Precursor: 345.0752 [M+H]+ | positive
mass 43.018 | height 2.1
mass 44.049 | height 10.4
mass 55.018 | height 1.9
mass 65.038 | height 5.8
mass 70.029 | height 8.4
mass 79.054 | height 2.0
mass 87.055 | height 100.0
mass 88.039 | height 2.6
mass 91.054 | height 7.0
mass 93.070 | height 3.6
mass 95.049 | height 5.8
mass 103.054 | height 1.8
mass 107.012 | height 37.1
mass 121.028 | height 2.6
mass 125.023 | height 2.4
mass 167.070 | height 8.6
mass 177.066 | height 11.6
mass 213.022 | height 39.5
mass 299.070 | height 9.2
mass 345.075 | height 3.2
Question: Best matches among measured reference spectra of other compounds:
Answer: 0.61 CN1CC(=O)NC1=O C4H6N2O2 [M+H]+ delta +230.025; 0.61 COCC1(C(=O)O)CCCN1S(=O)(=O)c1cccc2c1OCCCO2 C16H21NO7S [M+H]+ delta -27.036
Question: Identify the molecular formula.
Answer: C13H16N2O7S
Question: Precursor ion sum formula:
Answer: C13H17N2O7S+
Question: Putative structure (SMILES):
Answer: O=S(=O)(NC(CC(N)=O)C(=O)O)c1ccc2c(c1)OCCCO2
Question: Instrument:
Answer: Orbitrap ID-X
Question: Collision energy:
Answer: stepped or merged NCE 15/20/60
